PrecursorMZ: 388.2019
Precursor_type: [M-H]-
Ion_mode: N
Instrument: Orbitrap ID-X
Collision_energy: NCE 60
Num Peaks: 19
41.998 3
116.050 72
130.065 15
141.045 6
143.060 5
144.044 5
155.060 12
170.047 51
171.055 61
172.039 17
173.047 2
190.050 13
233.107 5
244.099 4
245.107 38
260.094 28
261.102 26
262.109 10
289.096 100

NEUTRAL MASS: 389.2103
FORMULA: C24H27N3O2
FRAGMENTS: 289.096 C18H13N2O2-; 171.055 C10H7N2O-; 116.050 C8H6N-
GROUPS: amide, benzene ring, indole, piperidine
SMILES: Cc1cccc(C(=O)Nc2c(C(=O)N3CCC(C)CC3)[nH]c3ccc(C)cc23)c1
